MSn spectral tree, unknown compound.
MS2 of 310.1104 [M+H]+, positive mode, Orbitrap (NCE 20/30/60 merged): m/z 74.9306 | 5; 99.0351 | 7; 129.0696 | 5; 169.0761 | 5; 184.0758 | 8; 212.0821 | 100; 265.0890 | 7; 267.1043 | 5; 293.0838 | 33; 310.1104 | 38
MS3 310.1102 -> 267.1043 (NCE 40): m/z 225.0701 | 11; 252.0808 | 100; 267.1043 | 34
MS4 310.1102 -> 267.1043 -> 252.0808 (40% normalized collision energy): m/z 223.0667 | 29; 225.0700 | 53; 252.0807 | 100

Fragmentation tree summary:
C16H13FN5O+ -(CHNO)-> C15H12FN4+ -(CH3)-> C14H9FN4+
Question: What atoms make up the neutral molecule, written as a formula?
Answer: C16H12FN5O
Question: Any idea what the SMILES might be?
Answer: n1cncc(F)c1C1(C)NC(=O)c2cc(-c3cn[nH]c3)ccc21
